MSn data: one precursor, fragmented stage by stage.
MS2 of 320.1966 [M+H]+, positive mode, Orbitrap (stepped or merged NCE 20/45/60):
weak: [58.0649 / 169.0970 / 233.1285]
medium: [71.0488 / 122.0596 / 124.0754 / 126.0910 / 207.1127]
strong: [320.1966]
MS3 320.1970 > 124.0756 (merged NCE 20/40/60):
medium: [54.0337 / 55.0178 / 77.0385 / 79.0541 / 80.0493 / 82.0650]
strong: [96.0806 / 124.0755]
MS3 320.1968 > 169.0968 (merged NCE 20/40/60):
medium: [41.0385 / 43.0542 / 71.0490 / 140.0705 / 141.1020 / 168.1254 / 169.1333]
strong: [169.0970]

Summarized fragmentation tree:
C17H26N3O3+ -(C10H16N2O2)-> C7H10NO+
C17H26N3O3+ -(C9H13NO)-> C8H13N2O2+
FORMULA	C17H25N3O3
SMILES	c1(C(=O)N2CCCN(C3CCOC3)CC2)noc2c1CCCC2
